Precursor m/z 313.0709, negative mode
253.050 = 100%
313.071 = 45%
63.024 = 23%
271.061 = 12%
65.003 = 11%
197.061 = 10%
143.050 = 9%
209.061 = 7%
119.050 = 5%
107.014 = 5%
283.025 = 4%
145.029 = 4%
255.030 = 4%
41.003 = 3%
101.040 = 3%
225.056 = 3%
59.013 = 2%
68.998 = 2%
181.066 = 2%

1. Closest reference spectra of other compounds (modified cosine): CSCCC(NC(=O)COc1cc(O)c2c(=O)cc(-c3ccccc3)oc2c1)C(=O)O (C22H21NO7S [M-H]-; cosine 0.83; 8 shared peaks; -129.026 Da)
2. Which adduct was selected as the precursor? [M-H]-
3. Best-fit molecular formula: C17H14O6
4. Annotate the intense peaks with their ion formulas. 271.061 C15H11O5-, 253.050 C15H9O4-, 197.061 C13H9O2-, 65.003 C4HO-, 63.024 C5H3-
5. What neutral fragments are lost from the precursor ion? C2H2O (ketene) to 271.061; C2H4O2 (acetic acid) to 253.050
6. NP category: Shikimates and Phenylpropanoids; Flavonoids
7. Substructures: ester, ketone, phenol, benzene ring
8. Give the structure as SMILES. CC(=O)OC1C(=O)c2c(O)cc(O)cc2OC1c1ccccc1
9. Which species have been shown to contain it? Populus yunnanensis, Populus tristis and others
10. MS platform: Orbitrap ID-X, MSn scans merged into one pseudo-MS2
11. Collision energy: NCE 20/30/40/45/60 merged
